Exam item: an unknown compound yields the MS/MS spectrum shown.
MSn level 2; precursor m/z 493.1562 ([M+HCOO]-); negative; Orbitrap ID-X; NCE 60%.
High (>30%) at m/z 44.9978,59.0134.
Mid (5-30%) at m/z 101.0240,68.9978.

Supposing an [M+HCOO]- ion, M works out to 493.1562 - 44.9982 = 448.1580 Da.
Exam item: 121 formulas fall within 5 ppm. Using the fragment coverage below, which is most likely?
C19H28O12 -0.2 ppm, 100%
C15H24F4N4O7 -0.3 ppm, 100%
C32H20N2O +1.0 ppm, 100%
Result: C19H28O12 (-0.2 ppm, RDBE 6). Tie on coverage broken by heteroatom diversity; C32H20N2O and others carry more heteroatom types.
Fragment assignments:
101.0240 C4H5O3-, loss of C16H24O11
68.9978 C3HO2-, loss of C17H28O12
59.0134 C2H3O2-, loss of C18H26O12; acetate or sugar cross-ring ion
44.9978 CHO2-, loss of C19H28O12
The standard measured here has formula C19H28O12 and structure COC(=O)C1=COC(OC2OC(CO)C(O)C(O)C2O)C2C1C(O)CC2(C)OC(C)=O.
Pathway/superclass/class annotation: Terpenoids; Monoterpenoids; Iridoids monoterpenoids
Known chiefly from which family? Lamiaceae
